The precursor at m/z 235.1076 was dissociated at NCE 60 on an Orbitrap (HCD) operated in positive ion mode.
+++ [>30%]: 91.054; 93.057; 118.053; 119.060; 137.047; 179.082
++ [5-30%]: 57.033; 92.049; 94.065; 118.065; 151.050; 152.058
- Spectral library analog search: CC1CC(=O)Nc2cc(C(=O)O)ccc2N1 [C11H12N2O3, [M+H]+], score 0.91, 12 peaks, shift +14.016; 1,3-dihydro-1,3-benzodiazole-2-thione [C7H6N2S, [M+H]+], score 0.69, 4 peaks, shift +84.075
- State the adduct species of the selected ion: [M+H]+
- Formula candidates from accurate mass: C10H16F2N2S (+0.4 ppm), C12H14N2O3 (-0.5 ppm), C7H15ClN6O (+3.1 ppm), C6H15N6O2P (+3.9 ppm)
- Composition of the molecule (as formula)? C12H14N2O3
- Interpreted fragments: 179.082 C9H11N2O2+, 137.047 C7H7NO2+, 119.060 C7H7N2+, 118.053 C7H6N2+, 93.057 C6H7N+
- Groups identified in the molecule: carboxylic acid, lactam, aniline nitrogen, benzene ring
- Predicted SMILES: CC1Nc2ccc(C(=O)O)cc2NC(=O)C1C
